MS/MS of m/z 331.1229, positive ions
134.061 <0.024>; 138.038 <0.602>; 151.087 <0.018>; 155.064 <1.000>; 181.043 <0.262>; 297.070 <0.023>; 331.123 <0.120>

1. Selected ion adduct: [M+H]+
2. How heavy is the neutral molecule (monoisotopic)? 330.1150
3. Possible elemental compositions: C14H12F2N8 (+1.0 ppm), C16H18N4O2S (+1.7 ppm), C9H15FN10OS (+6.4 ppm); 68 CHNOPSFCl formulas within 10 ppm
4. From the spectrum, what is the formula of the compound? C16H18N4O2S
5. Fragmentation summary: 181.043 C8H9N2OS+, 155.064 C7H11N2S+, 138.038 C7H8NS+
6. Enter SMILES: NC(=O)c1cccc(CNC(=O)NCc2csc(C3CC3)n2)c1
7. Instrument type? Bruker timsTOF Pro 2
8. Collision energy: 20 eV
9. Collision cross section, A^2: 169.3
